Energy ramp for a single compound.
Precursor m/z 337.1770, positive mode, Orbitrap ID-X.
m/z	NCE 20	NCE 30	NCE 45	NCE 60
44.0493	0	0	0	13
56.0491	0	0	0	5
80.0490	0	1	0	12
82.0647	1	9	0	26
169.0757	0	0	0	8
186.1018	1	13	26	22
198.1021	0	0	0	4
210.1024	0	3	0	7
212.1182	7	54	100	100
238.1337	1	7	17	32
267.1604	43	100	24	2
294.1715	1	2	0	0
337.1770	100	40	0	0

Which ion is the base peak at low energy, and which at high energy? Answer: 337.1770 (C18H21N6O+) and 212.1182 (C13H14N3+), respectively.
{"adduct": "[M+H]+", "fragments": "267.1604 C16H19N4+, 238.1337 C15H16N3+, 212.1182 C13H14N3+, 186.1018 C11H12N3+, 82.0647 C5H8N+, 80.0490 C5H6N+, 44.0493 C2H6N+", "formula": "C18H20N6O", "smiles": "Cc1ccccc1-c1ccc(N2CCN(Cc3nnco3)CC2)nn1"}
